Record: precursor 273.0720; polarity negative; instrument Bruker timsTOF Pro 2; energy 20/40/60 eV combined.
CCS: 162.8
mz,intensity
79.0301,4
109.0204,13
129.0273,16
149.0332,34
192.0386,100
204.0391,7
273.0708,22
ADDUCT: [M-H]-
NEUTRAL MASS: 274.0790
PRECURSOR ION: C9H8F3N6O-
FRAGMENTS: 204.0391 C7H5F3N3O-; 192.0386 C6H5F3N3O-; 149.0332 C5H4F3N2-; 129.0273 C5H3F2N2-; 109.0204 C5H2FN2-
FORMULA: C9H9F3N6O
SMILES: Cc1c(C(F)(F)F)n[nH]c1C(=O)NCc1c[nH]nn1
